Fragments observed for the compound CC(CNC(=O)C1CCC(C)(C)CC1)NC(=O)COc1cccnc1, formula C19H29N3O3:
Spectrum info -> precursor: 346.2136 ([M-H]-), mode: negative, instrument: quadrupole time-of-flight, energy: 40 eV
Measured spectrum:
MAJOR (over 30%): [93.046; 94.030; 155.108; 288.208]
MODERATE (5 to 30%): [114.055; 150.103; 151.051; 154.123; 194.154; 208.109; 211.181]
MINOR (up to 5%): [231.150]
CCS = 186.4
